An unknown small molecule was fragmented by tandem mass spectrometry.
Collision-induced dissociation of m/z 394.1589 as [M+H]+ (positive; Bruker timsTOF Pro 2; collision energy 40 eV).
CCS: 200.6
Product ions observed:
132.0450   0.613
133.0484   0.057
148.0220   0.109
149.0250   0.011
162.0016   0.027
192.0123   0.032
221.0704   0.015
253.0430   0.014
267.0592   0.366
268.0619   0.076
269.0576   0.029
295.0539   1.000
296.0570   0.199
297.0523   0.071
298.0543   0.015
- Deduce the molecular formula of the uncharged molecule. C22H23N3O2S
- Substructure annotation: amide; thioether; benzene ring; pyrimidine
- Propose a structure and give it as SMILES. c1(=O)c2ccccc2nc(SCC(=O)NC2CCCCC2)n1-c1ccccc1
